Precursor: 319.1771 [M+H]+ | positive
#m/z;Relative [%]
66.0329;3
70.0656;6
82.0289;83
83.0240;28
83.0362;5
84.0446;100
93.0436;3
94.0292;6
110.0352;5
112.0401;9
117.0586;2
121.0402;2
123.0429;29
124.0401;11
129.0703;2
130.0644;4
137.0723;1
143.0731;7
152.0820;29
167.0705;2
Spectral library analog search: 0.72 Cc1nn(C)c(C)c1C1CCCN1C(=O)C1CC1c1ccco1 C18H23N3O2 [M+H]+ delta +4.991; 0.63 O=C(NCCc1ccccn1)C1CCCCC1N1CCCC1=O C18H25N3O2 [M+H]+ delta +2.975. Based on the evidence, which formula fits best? C16H22N4O3. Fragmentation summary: 152.0820 C7H10N3O+; 110.0352 C4H4N3O+; 94.0292 C5H4NO+; 93.0436 C5H5N2+; 84.0446 C4H6NO+; 83.0240 C3H3N2O+; 82.0289 C4H4NO+; 70.0656 C4H8N+. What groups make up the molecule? lactam. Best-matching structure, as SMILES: C1(c2nc(-c3coc(CCC)n3)no2)CC(=O)N(C(C)(C)C)C1. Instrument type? Bruker timsTOF Pro 2. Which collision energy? 60 eV. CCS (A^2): 182.1.
